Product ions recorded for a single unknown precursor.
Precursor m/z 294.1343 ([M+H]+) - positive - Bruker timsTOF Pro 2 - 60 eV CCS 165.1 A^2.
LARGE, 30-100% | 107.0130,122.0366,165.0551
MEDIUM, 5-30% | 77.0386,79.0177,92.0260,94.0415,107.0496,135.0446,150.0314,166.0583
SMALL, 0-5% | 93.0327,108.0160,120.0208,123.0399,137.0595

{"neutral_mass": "293.1263", "precursor_ion": "C15H20NO5+", "fragments": "165.0551 C9H9O3+; 122.0366 C7H6O2+; 77.0386 C6H5+", "diagnostic_ions": "135.0446 = methylenedioxybenzyl or methoxybenzoyl, 77.0386 = phenyl", "formula": "C15H19NO5", "rdbe": "7", "groups": "carboxylic acid, amide, methoxy, benzene ring", "smiles": "COc1ccc(C(=O)NC2(C(=O)O)CCCC2)c(OC)c1", "name": "1-(2,4-dimethoxybenzamido)cyclopentane-1-carboxylic acid"}
